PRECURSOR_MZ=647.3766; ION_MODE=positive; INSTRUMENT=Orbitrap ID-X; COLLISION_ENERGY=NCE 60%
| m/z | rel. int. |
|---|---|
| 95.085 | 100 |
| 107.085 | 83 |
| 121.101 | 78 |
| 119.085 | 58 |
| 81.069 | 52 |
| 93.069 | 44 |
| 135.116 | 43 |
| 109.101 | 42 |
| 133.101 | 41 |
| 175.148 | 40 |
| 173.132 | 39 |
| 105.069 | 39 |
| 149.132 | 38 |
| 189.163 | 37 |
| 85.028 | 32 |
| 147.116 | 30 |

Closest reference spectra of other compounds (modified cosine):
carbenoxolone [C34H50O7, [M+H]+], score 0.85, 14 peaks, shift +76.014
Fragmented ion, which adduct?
[M+H]+
neutral_monoisotopic_mass:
646.3717
What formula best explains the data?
C36H54O10
Label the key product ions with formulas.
121.101 C9H13+, 107.085 C8H11+, 95.085 C7H11+
Ring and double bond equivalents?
10
What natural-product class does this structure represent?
Terpenoids; Triterpenoids; Oleanane triterpenoids
Q: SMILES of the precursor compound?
CC1(C(=O)O)CCC2(C)CCC3(C)C(=CC(=O)C4C5(C)CCC(OC6OC(C(=O)O)C(O)C(O)C6O)C(C)(C)C5CCC43C)C2C1
Known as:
Monoglucuronylglycyrrhetinic acid
Genus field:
Glycyrrhiza
